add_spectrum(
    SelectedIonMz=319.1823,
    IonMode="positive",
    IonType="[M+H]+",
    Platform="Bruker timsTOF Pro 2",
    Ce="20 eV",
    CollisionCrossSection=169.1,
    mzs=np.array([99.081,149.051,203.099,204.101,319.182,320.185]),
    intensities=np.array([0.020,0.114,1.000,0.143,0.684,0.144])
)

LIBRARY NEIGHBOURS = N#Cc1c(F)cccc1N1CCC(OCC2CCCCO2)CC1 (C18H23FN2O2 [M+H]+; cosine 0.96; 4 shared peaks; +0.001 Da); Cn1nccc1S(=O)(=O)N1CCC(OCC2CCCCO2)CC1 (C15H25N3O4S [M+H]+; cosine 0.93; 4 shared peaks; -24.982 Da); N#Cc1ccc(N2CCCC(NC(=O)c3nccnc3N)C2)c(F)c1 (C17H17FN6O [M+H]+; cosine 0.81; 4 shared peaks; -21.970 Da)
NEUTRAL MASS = 318.1744
FORMULA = C18H23FN2O2
SMILES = N#Cc1cc(F)ccc1N1CCC(OCC2CCCCO2)CC1
